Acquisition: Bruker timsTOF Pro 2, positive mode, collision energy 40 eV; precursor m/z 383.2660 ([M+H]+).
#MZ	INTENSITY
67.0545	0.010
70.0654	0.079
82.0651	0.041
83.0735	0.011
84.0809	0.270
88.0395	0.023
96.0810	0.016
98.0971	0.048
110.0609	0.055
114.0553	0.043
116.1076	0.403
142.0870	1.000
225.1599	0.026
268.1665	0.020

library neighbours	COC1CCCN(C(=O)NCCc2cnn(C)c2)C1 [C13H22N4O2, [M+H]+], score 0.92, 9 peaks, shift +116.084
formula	C19H34N4O4
diagnostic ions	84.0809 = tetrahydropyridinium (piperidine type)
smiles	O=C(NCC1(NC(=O)N2CCC(OC)CC2)CCC1)N1CCC(OC)CC1
